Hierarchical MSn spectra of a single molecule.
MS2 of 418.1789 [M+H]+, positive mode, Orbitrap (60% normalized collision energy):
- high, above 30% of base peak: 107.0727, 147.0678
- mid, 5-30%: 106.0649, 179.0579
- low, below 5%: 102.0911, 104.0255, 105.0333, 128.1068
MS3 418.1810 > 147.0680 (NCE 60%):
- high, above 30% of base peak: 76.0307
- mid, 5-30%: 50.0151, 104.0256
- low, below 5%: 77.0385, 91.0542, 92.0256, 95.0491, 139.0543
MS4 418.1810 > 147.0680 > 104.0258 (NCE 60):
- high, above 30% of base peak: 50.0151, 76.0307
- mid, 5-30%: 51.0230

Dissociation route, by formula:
C21H28N3O4S+ -(C12H19N2O3S)-> C9H9NO+ -(C2H5N)-> C7H4O+
Formula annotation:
C21H27N3O4S
Assigned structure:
CC1CN(CCNC(=O)c2cccc(S(=O)(=O)N(C)c3ccccc3)c2)CCO1
